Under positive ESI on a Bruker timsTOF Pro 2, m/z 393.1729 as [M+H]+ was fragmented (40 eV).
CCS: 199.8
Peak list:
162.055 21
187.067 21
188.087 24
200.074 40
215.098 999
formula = C22H21FN4O2
name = 3-acetamido-N-[1-(2-fluorophenyl)-4,5,6,7-tetrahydro-1H-indazol-4-yl]benzamide
smiles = CC(=O)Nc1cccc(C(=O)NC2CCCc3c2cnn3-c2ccccc2F)c1
